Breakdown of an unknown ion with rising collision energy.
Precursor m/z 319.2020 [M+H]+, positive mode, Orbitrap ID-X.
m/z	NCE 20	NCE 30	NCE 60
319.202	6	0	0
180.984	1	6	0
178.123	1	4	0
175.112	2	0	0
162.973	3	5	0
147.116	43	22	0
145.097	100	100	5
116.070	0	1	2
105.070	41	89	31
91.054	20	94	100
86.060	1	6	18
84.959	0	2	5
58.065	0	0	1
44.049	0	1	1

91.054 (C7H7+) becomes the base peak at high energy, while 145.097 (C6H13N2O2+) holds that role at low energy.
1. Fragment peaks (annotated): 147.116 C11H15+; 145.097 C6H13N2O2+; 105.070 C8H9+; 91.054 C7H7+; 86.060 C4H8NO+
2. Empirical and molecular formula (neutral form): C18H26N2O3
3. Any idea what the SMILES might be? CNC(=O)C1CN(C(=O)C(Cc2ccccc2)C(C)C)CCO1
